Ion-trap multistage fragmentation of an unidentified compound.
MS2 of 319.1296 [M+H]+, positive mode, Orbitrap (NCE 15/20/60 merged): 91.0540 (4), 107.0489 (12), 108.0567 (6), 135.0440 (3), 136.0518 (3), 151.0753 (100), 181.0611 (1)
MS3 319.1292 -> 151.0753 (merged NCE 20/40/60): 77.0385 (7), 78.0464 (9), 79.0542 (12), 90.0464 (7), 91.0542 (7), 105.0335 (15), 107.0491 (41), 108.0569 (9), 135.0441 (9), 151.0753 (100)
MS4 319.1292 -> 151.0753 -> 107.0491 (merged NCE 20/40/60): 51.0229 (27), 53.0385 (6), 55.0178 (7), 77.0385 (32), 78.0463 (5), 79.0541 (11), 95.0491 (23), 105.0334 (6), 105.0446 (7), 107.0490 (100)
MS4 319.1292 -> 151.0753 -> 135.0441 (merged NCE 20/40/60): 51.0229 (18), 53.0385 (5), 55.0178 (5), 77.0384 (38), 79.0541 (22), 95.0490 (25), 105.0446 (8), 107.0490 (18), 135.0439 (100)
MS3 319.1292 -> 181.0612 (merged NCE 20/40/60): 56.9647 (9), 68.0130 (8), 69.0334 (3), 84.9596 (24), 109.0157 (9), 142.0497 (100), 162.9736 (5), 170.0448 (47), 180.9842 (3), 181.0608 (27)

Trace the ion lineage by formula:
C16H19N2O5+ -(C7H8N2O3)-> C9H11O2+ -(C2H4O)-> C7H7O+
C16H19N2O5+ -(C7H8N2O3)-> C9H11O2+ -(CH4)-> C8H7O2+
C16H19N2O5+ -(C8H10O2)-> C8H9N2O3+
State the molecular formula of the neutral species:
C16H18N2O5
Which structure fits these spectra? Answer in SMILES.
COc1ccc(CNC(=O)c2cc(=O)c(OC)c[nH]2)cc1OC
